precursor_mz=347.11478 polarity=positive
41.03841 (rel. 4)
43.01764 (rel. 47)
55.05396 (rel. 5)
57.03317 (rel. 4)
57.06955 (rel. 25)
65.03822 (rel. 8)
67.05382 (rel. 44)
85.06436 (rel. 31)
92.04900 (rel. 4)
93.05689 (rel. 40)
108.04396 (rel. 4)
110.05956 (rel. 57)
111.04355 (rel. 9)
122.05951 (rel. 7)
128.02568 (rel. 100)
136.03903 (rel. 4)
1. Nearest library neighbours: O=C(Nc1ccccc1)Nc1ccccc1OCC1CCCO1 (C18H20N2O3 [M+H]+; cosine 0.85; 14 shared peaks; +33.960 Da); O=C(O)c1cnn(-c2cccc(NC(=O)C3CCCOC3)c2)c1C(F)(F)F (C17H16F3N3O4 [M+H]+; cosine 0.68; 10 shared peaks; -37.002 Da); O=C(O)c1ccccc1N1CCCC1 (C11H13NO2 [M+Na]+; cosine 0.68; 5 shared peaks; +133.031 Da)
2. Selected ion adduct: [M+H]+
3. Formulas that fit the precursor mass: C16H21ClF2N2S (-2.0 ppm), C18H19ClN2O3 (-2.6 ppm), C11H15F5N4O3 (+3.1 ppm); 46 CHNOPSFCl formulas within 5 ppm
4. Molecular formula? C18H19ClN2O3
5. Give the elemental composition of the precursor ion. C18H20ClN2O3+
6. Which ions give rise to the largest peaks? 128.02568 C6H7ClN+, 110.05956 C6H8NO+, 93.05689 C6H7N+, 85.06436 C5H9O+, 67.05382 C5H7+, 65.03822 C5H5+, 57.06955 C4H9+, 43.01764 C2H3O+
7. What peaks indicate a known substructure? 57.06955 = butyl cation
8. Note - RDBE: 10
9. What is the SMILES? O=C(Nc1ccc(Cl)cc1)Nc1cccc(OCC2CCCO2)c1
10. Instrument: Orbitrap ID-X
11. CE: NCE 60%
